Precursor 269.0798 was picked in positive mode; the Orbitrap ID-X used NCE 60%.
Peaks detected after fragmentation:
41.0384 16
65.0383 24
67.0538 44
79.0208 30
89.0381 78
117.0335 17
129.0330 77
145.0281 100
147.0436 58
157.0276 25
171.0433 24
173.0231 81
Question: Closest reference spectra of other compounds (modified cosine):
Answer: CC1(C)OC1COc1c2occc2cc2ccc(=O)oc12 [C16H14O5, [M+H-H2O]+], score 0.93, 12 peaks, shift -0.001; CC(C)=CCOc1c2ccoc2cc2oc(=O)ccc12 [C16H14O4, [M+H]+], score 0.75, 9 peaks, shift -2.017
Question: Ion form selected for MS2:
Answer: [M+H-2H2O]+
Question: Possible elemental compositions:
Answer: C11H17ClN4O4 (-0.6 ppm), C13H8N10 (+1.0 ppm), C7H15F3N6O2S (+2.4 ppm), C10H9FN10O (-2.7 ppm), C16H16O6 (-3.4 ppm); 27 CHNOPSFCl formulas within 5 ppm
Question: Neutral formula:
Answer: C16H16O6
Question: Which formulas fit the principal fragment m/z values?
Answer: 173.0231 C10H5O3+; 157.0276 C10H5O2+; 67.0538 C5H7+
Question: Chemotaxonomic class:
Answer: Furanocoumarins
Question: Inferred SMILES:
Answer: CC(C)(O)C(O)COc1c2occc2cc2ccc(=O)oc12
Question: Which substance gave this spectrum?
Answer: Heraclenol
